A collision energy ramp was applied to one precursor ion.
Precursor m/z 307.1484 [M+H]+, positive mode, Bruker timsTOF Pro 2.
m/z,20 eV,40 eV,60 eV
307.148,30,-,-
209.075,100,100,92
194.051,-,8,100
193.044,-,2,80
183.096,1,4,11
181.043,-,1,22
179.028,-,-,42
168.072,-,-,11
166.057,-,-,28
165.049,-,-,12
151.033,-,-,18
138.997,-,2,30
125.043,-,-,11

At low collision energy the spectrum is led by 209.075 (C10H13N2OS+); at high energy, 194.051 (C9H10N2OS+) takes over.
Fragments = 209.075 C10H13N2OS+; 194.051 C9H10N2OS+; 193.044 C9H9N2OS+; 183.096 C9H15N2S+; 181.043 C8H9N2OS+; 179.028 C8H7N2OS+; 168.072 C8H12N2S+; 166.057 C8H10N2S+
Formula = C16H22N2O2S
Smiles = C=CC1OCCC1C(=O)Nc1nc2c(s1)CCCC2(C)C
Name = rac-(2R,3S)-N-(4,4-dimethyl-4,5,6,7-tetrahydro-1,3-benzothiazol-2-yl)-2-ethenyloxolane-3-carboxamide
